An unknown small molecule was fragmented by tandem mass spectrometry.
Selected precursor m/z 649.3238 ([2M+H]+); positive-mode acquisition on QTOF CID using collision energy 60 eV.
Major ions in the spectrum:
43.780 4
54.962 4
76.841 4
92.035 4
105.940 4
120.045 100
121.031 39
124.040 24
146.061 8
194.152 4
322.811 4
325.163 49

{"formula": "C18H20N4O2", "smiles": "Cc1ncccc1C(=O)NCC1CC(=O)N(C)C1c1cccnc1"}
